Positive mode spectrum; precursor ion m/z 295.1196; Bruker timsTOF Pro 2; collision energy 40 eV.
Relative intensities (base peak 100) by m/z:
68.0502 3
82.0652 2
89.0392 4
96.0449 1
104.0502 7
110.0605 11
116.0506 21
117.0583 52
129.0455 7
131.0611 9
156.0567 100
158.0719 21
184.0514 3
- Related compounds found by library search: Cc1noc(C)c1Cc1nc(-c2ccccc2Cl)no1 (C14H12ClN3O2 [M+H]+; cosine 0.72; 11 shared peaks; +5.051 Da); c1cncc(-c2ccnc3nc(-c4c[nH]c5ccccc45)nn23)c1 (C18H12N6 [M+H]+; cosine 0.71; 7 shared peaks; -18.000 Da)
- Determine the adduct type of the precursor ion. [M+H]+
- Formula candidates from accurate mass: C11H17F3N4S (-0.9 ppm), C10H20Cl2N6 (-1.1 ppm), C16H14N4O2 (+2.2 ppm); 32 CHNOPSFCl formulas within 10 ppm
- What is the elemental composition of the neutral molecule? C16H14N4O2
- Exercise: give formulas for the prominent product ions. 156.0567 C9H6N3+; 117.0583 C8H7N+; 116.0506 C8H6N+
- Annotated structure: Cc1noc(C)c1Cc1nc(-c2ccc3cc[nH]c3c2)no1
